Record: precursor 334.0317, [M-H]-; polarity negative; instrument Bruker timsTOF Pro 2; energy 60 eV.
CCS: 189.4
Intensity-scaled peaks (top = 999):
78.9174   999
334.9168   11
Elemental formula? C13H14BrN5O
Q: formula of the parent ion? C13H13BrN5O-
What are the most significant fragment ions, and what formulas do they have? 78.9174 Br-
Identify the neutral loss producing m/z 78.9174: C13H13N5O
Candidate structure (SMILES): O=C(NC1CCN(c2ccccc2Br)C1)c1c[nH]nn1
